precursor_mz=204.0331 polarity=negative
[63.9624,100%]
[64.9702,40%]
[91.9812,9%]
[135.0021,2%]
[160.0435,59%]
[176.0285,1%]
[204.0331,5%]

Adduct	[M-H]-
Formula	C7H11NO4S
Fragments	160.0435 C6H10NO2S-; 91.9812 CH2NO2S-; 64.9702 HO2S-; 63.9624 O2S-
Neutral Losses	CO2 (carbon dioxide) to 160.0435
Rdbe	3
Smiles	O=C(O)C12CCCN(CC1)S2(=O)=O
Instrument	Orbitrap ID-X, MSn scans merged into one pseudo-MS2
Collision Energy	NCE 15/20/40/60 merged
